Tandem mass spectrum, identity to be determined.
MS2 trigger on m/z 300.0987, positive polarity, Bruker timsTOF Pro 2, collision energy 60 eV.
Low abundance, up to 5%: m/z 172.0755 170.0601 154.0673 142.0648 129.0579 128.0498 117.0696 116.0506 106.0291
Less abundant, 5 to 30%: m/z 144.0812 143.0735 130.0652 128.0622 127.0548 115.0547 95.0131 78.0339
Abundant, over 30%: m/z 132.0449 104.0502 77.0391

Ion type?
[M+H]+
exact_mass_neutral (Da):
299.0906
Dominant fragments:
143.0735 C10H9N+; 132.0449 C8H6NO+; 104.0502 C7H6N+; 95.0131 C5H3O2+; 77.0391 C6H5+
Suggest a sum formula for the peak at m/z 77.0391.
C6H5+
Which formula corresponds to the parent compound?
C15H13N3O4
Connectivity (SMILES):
O=C(Nc1cccc(CN2C(=O)CNC2=O)c1)c1ccco1
Name:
N-{3-[(2,5-dioxoimidazolidin-1-yl)methyl]phenyl}furan-2-carboxamide
